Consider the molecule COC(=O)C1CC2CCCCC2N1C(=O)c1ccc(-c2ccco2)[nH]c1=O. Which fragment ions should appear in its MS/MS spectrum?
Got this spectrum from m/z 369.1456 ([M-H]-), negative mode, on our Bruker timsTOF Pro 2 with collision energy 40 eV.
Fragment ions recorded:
m/z 131.0387 <16> [C8H5NO-], 160.0398 <5> [C9H6NO2-], 211.0505 <100> [C12H7N2O2-], 227.0426 <7>, 269.0610 <2>, 291.1064 <6>, 291.1134 <43> [C18H15N2O2-], 293.1291 <19> [C18H17N2O2-], 309.1234 <37> [C18H17N2O3-], 312.1374 <4>, 321.1233 <5> [C19H17N2O3-], 322.1026 <7>, 337.1201 <14> [C19H17N2O4-], 351.1308 <6> [C20H19N2O4-].
CCS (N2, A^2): 275.1
